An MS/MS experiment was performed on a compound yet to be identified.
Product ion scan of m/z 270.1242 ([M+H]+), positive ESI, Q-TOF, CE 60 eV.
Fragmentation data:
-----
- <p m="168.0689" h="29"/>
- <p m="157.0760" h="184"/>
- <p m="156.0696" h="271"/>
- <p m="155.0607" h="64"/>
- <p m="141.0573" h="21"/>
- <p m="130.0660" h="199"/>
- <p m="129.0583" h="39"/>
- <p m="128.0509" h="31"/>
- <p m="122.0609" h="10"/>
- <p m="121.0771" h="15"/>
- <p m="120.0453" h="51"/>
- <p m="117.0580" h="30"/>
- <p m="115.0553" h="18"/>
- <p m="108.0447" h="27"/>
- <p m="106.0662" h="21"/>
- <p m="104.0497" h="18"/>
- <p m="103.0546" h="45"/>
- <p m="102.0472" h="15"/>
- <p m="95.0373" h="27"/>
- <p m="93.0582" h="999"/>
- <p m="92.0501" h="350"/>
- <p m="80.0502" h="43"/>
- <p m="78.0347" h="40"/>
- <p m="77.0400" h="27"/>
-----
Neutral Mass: 269.1164
Precursor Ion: C15H16N3O2+
Fragments: 157.0760 C10H9N2+, 156.0696 C10H8N2+, 155.0607 C10H7N2+, 120.0453 C7H6NO+, 93.0582 C6H7N+, 92.0501 C6H6N+, 80.0502 C5H6N+, 78.0347 C5H4N+
Formula: C15H15N3O2
Rdbe: 10
Groups: amide; pyridine
Smiles: O=C(NC1CC1)c1ncccc1OCc1ccncc1
